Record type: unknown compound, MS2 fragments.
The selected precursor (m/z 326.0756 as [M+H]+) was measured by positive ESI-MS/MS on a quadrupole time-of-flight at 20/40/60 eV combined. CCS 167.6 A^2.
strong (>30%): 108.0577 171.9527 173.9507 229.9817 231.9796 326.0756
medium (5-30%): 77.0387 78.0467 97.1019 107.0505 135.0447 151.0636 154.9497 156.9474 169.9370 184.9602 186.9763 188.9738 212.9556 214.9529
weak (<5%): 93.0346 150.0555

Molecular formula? C15H20BrNO2
Total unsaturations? 6
Which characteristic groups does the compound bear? amide; methoxy; benzene ring; aryl bromide
Structure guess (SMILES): O(C)c1ccc(Br)c(C(=O)NC2CCC(C)CC2)c1
